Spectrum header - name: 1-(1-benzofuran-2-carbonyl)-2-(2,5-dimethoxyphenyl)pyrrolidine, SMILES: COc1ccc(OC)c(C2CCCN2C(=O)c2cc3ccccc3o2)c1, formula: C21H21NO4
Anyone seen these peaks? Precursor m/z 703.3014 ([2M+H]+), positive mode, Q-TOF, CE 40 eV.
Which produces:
[145.0298,13] "C9H5O2+",[145.0364,6],[174.0549,9] "C10H8NO2+",[191.0969,5] "C11H13NO2+",[191.1084,18] "C12H15O2+",[214.0887,80] "C13H12NO2+",[215.0849,9],[352.1514,100]
Ion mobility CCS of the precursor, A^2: 250.5
